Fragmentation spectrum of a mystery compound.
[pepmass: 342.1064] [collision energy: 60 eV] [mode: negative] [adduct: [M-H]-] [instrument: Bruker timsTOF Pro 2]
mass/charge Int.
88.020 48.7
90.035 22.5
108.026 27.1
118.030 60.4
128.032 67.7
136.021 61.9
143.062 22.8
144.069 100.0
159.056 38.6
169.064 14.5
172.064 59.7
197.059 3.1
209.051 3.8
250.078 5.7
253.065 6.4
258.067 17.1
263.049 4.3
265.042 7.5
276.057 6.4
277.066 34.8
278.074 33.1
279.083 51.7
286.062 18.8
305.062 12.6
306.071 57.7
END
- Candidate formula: C18H15F2N3O2
- Which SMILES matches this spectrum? COc1cccc(-c2nc(C(=O)Nc3ccc(F)cc3F)c(C)[nH]2)c1
